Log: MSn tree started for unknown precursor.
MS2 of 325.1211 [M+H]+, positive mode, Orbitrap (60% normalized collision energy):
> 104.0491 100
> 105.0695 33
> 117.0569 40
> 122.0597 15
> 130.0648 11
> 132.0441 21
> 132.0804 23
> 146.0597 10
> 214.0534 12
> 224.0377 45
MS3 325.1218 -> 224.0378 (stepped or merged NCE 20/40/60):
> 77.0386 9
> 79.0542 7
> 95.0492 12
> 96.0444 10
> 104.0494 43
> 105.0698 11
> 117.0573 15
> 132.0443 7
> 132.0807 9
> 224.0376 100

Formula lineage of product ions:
C15H21N2O4S+ -(C5H11NO)-> C10H10NO3S+
Q: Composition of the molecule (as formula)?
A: C15H20N2O4S
Q: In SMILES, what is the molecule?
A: CC1CN(C(=O)c2cccc(N3CCCS3(=O)=O)c2)CCO1
